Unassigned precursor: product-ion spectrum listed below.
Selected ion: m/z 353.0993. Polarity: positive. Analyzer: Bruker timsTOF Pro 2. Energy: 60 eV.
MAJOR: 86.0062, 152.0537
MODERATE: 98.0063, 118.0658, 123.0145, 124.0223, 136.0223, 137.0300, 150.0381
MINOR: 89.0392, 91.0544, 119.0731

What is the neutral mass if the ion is [M+H]+? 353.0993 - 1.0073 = 352.0920 Da.
Elemental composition C16H20N2O3S2 (+1.4 ppm, RDBE 8), picked from 120 formulas within 10 ppm.
Interpreting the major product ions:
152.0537 C8H10NS+, loss of C8H11NO3S
150.0381 C8H8NS+, loss of C8H13NO3S
137.0300 C7H7NS+, loss of C9H14NO3S
124.0223 C6H6NS+, loss of C10H15NO3S
123.0145 C6H5NS+, loss of C10H16NO3S
98.0063 C4H4NS+, loss of C12H17NO3S
86.0062 C3H4NS+, loss of C13H17NO3S
Structural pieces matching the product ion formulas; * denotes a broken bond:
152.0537 *C1(c2nccs2)CCCC1
150.0381 *C1(c2nccs2)CCCC1
86.0062 *c1nccs1
Identified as COCc1cccc(S(=O)(=O)NC2(c3nccs3)CCCC2)c1 (molecular formula C16H20N2O3S2).
